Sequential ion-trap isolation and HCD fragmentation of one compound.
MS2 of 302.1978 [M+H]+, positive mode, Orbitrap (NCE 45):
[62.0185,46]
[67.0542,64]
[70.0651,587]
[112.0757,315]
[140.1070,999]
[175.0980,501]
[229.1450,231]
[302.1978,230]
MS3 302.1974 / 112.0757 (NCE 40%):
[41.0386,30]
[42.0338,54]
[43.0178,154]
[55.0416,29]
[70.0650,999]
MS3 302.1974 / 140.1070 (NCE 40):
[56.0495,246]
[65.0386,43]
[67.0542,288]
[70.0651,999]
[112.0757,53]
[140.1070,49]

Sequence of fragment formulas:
C16H24N5O+, minus C10H14N4 gives C6H10NO+
C16H24N5O+, minus C8H10N4 gives C8H14NO+
- Based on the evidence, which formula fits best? C16H23N5O
- Enter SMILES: Cc1cc2nc(C)cc(N3CCC(N(C)C(C)=O)CC3)n2n1
